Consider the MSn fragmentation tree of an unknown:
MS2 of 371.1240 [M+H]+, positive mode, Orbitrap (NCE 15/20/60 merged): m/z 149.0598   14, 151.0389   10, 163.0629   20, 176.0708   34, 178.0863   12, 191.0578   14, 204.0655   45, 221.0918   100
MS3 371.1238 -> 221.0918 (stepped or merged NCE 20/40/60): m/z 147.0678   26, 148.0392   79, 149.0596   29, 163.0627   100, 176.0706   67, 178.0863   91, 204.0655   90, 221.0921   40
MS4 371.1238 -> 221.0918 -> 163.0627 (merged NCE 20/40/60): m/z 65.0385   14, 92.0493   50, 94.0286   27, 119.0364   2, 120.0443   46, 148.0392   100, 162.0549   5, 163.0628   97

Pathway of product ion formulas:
C19H19N2O6+ -(C8H6O3)-> C11H13N2O3+ -(C2H4NO)-> C9H9NO2+
formula	C19H18N2O6
class	Organic acids and derivatives > Carboxylic acids and derivatives
name	(2R)-(((4,7-dimethoxy-1H-indol-2-yl)carbonyl)amino)(4-hydroxyphenyl)ethanoic acid
smiles	COc1ccc(OC)c2[nH]c(C(=O)NC(C(=O)O)c3ccc(O)cc3)cc12
